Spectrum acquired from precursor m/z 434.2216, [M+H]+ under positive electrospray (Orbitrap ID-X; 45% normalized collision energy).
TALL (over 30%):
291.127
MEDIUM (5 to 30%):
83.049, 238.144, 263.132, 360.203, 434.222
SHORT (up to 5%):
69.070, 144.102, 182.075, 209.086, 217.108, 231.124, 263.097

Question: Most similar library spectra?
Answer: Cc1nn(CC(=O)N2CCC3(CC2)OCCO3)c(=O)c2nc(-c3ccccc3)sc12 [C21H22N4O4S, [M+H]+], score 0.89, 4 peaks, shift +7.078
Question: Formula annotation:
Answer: C21H31N5O3S
Question: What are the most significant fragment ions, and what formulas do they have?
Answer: 291.127 C14H19N4OS+, 263.132 C13H19N4S+, 83.049 C5H7O+
Question: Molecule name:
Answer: 8-{1-[2-(THIOMORPHOLIN-4-YL)PYRIMIDIN-5-YL]PIPERIDINE-4-CARBONYL}-1,4-DIOXA-8-AZASPIRO[4.5]DECANE
Question: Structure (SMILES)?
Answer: O=C(C1CCN(c2cnc(N3CCSCC3)nc2)CC1)N1CCC2(CC1)OCCO2
